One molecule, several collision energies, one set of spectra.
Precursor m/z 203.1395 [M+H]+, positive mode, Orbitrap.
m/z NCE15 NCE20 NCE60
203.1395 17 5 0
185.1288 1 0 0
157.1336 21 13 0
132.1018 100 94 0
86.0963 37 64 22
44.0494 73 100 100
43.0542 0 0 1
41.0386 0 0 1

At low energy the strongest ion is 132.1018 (C6H14NO2+), but at high energy 44.0494 (C2H6N+) outgrows it.
FORMULA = C9H18N2O3
CLASS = Organic acids and derivatives > Carboxylic acids and derivatives > Amino acids, peptides, and analogues
NP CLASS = Amino acids and Peptides > Small peptides
SMILES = CC(C)CC(NC(=O)C(C)N)C(=O)O
NAME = l-alanyl-l-leucine
